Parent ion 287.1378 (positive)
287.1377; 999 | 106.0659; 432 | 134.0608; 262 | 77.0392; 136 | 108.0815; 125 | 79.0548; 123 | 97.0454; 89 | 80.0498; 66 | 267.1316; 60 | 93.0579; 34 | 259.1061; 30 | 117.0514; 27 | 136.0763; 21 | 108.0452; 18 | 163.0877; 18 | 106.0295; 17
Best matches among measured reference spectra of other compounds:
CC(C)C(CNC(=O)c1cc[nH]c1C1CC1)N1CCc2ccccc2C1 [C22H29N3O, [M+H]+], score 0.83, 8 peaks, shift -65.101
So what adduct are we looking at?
[M+H]+
So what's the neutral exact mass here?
286.1293
Molecular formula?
C14H17F3N2O
Best-matching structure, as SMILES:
O=C(NCC1(C(F)(F)F)CCC1)c1[nH]ccc1C1CC1
Instrument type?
Bruker timsTOF Pro 2
Energy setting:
stepped 20/40/60 eV
Collision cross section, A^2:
161.9
